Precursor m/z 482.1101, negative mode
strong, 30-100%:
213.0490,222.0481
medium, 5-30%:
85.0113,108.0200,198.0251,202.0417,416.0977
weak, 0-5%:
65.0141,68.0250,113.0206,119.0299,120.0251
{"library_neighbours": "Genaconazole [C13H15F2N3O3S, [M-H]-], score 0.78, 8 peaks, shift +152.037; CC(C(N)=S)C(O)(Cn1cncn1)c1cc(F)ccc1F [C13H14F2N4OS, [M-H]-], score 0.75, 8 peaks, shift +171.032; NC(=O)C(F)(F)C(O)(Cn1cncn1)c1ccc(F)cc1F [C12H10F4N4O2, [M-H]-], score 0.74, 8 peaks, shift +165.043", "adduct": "[M+HCOO]-", "candidate_formulas": "C22H17F2N5OS (-0.7 ppm), C19H24ClN5OS2 (+1.9 ppm), C14H29FNO7PS2 (+2.7 ppm); 124 CHNOPSFCl formulas within 5 ppm", "formula": "C22H17F2N5OS", "class": "Benzenoids > Benzene and substituted derivatives > Phenylpropanes", "groups": "alcohol; nitrile; benzene ring; thiazole; aryl fluoride", "smiles": "s1cc(-c2ccc(C#N)cc2)nc1C(C)C(O)(Cn1cncn1)c1ccc(F)cc1F", "name": "Ravuconazole", "instrument": "Orbitrap ID-X", "collision_energy": "NCE 15/20/60 merged"}
